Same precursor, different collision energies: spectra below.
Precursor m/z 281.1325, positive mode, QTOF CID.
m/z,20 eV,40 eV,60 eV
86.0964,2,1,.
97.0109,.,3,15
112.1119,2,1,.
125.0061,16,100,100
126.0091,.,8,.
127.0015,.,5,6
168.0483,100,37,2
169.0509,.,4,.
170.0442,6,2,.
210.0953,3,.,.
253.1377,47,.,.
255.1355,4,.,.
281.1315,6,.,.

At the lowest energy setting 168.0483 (C8H10NOS+) is the base peak; at the highest, 125.0061 (C6H5OS+) is.
Adduct	[M+H]+
Fragments	253.1377 C13H21N2OS+; 168.0483 C8H10NOS+; 125.0061 C6H5OS+; 97.0109 C5H5S+
Formula	C14H20N2O2S
Name	3-methyl-4-(5-methylthiophene-2-carbonyl)-3-propylpiperazin-2-one
Smiles	CCCC1(C)C(=O)NCCN1C(=O)c1ccc(C)s1
